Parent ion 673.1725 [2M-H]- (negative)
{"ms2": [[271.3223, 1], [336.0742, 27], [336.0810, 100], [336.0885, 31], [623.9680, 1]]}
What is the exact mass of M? 337.0908. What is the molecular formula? C12H17F2N3O4S. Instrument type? Bruker timsTOF Pro 2. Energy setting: 20 eV. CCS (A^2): 234.0.
